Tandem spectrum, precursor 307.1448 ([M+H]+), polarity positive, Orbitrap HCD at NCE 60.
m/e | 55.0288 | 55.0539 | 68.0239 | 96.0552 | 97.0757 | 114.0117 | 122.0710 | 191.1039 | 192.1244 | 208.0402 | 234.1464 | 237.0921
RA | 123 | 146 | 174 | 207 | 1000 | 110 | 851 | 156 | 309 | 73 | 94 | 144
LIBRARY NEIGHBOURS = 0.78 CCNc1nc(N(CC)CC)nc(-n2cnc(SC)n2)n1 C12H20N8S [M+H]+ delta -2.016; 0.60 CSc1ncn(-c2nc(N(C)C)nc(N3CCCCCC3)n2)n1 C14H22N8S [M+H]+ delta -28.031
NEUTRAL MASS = 306.1375
FORMULA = C12H18N8S
FRAGMENTS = 208.0402 C6H6N7S+, 192.1244 C9H14N5+, 114.0117 C3H4N3S+, 68.0239 C2H2N3+, 55.0539 C4H7+
GROUPS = thioether; pyrrolidine
SMILES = CCNc1nc(N2CCCC2)nc(-n2cnc(SC)n2)n1
NAME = N-ETHYL-4-[3-(METHYLSULFANYL)-1H-1,2,4-TRIAZOL-1-YL]-6-(PYRROLIDIN-1-YL)-1,3,5-TRIAZIN-2-AMINE
